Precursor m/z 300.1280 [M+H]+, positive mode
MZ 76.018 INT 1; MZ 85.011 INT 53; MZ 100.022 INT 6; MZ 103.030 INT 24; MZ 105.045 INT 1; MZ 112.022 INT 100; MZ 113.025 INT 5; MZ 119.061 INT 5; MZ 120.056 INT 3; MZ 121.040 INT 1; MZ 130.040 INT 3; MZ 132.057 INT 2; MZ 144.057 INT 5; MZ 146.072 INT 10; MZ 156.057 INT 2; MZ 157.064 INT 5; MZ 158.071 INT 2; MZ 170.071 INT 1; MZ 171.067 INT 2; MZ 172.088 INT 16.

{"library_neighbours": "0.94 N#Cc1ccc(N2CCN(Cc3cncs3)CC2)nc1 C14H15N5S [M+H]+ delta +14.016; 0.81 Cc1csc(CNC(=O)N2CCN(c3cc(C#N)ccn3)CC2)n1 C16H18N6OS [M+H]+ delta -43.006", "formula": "C15H17N5S", "fragments": "172.088 C10H10N3+; 157.064 C9H7N3+; 146.072 C8H8N3+; 144.057 C8H6N3+; 119.061 C7H7N2+; 112.022 C5H6NS+; 103.030 C6H3N2+; 100.022 C4H6NS+", "smiles": "Cc1ncsc1CN1CCN(c2ccc(C#N)cn2)CC1", "instrument": "Bruker timsTOF Pro 2", "collision_energy": "60 eV", "ccs": "176.9"}
